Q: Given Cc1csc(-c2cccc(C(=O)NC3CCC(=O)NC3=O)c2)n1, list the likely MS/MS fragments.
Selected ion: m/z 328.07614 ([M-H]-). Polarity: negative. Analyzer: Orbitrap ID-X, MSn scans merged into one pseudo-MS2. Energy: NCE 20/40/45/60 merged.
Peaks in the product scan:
41.99812:238 58.02935:31 70.99606:208 82.02936:166 110.02422:33 128.03510:60 174.03784:96 217.04366:43 257.07493:80 285.07108:20 328.07617:999
